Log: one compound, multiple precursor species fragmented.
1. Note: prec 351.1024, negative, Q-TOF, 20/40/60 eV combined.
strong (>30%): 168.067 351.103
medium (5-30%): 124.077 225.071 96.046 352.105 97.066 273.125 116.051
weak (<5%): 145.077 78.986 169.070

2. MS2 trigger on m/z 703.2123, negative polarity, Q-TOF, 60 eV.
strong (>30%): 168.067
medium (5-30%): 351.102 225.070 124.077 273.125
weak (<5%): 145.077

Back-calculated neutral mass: 352.1097 from 351.1024 as [M-H]-; 352.1098 from 703.2123 as [2M-H]-.
- Formula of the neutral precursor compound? C16H20N2O5S
- Which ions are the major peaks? from the [M-H]- precursor, 225.071 C10H13N2O2S-; 168.067 C8H10NO3-; 124.077 C7H10NO-; 97.066 C6H9O-; 96.046 C5H6NO-
- Give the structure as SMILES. CS(=O)(=O)N1CCN(C(=O)C2CC(C(=O)O)C2)Cc2ccccc21
